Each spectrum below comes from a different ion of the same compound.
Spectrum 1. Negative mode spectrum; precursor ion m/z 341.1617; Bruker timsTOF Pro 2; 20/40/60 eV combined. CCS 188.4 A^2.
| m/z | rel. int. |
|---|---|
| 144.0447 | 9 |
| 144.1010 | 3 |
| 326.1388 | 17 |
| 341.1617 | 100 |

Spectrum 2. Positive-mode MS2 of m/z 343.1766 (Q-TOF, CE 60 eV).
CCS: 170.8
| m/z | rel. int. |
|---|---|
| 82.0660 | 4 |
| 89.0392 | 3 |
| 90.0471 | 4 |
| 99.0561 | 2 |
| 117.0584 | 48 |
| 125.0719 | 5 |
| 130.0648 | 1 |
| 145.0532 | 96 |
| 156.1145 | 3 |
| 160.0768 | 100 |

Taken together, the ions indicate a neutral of 342.1690 from 341.1617 as [M-H]-; 342.1693 from 343.1766 as [M+H]+.
Anyone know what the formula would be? C18H22N4O3
Fragment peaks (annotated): from the [M-H]- precursor, 326.1388 C17H18N4O3-, 144.0447 C9H6NO-
Proposed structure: COc1ccc2[nH]cc(CC(=O)N3CCC4C(C3)NC(=O)N4C)c2c1
